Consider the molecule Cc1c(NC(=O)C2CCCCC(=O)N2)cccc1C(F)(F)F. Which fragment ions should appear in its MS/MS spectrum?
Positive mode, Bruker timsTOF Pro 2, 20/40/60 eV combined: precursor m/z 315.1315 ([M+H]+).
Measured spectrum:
67.0544 13
69.0702 11
70.0645 3
84.0811 25
94.0651 5
95.0498 6
112.0760 100
315.1320 51
